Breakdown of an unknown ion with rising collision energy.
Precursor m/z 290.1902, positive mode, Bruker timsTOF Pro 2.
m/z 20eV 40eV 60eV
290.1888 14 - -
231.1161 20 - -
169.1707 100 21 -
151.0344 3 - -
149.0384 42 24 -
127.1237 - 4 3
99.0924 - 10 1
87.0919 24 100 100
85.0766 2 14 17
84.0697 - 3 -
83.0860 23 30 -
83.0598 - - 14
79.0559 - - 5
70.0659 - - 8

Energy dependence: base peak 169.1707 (C10H21N2+) at low CE -> 87.0919 (C4H11N2+) at high CE.
adduct	[M+H]+
fragments	231.1161 C10H19N2O2S+; 169.1707 C10H21N2+; 99.0924 C5H11N2+; 87.0919 C4H11N2+; 85.0766 C4H9N2+; 83.0860 C6H11+; 83.0598 C4H7N2+
formula	C13H27N3O2S
smiles	CCC1CC1CN1CCN(S(=O)(=O)NC(C)C)CC1
